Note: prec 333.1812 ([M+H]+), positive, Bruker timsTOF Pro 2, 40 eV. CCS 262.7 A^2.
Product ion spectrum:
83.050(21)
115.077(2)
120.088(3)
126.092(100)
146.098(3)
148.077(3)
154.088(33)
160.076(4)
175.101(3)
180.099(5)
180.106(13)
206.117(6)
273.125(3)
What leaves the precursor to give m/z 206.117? C6H9NO2. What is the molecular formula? C18H24N2O4. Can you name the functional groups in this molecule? ester, amide, methoxy, benzene ring. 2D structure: COC(=O)c1cc(NC(=O)C(C)NC(=O)C2CCC2)cc(C)c1C.
